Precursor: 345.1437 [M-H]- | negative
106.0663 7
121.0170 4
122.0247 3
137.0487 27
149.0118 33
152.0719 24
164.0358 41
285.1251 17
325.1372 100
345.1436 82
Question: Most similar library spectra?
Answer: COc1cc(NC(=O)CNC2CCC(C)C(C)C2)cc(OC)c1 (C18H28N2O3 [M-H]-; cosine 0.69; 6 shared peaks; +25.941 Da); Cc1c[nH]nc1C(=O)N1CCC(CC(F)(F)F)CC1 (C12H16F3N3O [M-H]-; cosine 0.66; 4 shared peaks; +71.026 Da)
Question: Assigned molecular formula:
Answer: C16H21F3N2O3
Question: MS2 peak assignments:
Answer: 325.1372 C16H19F2N2O3-; 164.0358 C8H6NO3-; 137.0487 C7H7NO2-
Question: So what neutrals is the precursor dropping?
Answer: FH (hydrogen fluoride) to 325.1372
Question: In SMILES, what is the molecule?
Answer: COc1cc(NC(=O)CN2CCCC(C(F)(F)F)C2)cc(OC)c1
Question: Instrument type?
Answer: Bruker timsTOF Pro 2
Question: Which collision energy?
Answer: stepped 20/40/60 eV
Question: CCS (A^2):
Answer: 183.6
